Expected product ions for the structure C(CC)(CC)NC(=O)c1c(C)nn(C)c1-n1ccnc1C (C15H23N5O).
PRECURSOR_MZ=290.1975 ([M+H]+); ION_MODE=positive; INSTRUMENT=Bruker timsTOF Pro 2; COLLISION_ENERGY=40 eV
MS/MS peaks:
95.0609 7 C5H7N2+
107.0607 7 C6H7N2+
119.0608 29
134.0719 27
136.0636 5
136.0877 10
138.0669 15 C6H8N3O+
151.0986 7
161.0830 9 C8H9N4+
162.0668 100
175.0963 17
179.0936 27
188.0705 7 C9H8N4O+
203.0933 94 C10H11N4O+
220.1197 19 C10H14N5O+
290.1978 6 C15H24N5O+
Ion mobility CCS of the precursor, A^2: 172.7
